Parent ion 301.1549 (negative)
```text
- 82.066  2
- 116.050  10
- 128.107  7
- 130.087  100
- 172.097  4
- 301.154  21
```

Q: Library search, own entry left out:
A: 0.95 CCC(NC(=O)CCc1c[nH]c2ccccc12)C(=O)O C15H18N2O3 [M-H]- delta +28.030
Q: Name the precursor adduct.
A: [M-H]-
Q: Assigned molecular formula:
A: C17H22N2O3
Q: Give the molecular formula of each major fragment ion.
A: 172.097 C8H14NO3-, 130.087 C6H12NO2-, 128.107 C7H14NO-, 116.050 C8H6N-
Q: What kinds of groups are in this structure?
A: carboxylic acid, amide, benzene ring, indole
Q: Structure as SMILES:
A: c1cccc2c(CCC(=O)NC(CCCC)C(=O)O)c[nH]c12
Q: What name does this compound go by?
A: N-[3-(1H-indol-3-yl)propanoyl]norleucine
Q: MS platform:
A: Orbitrap ID-X, MSn scans merged into one pseudo-MS2
Q: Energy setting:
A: merged NCE 20/30/40/60
